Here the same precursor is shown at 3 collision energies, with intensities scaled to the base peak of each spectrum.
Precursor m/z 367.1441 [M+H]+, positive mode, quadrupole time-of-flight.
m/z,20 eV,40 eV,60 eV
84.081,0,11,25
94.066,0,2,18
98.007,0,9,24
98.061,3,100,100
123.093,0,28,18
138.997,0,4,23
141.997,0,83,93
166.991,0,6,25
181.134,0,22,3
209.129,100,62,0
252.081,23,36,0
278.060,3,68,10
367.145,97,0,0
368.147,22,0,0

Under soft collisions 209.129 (C11H17N2O2+) leads; under hard collisions 98.061 (C5H8NO+) leads.
1. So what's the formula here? C16H22N4O4S
2. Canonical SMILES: O=C(O)c1csc(CNC(=O)C2CCCN(C(=O)N3CCCC3)C2)n1
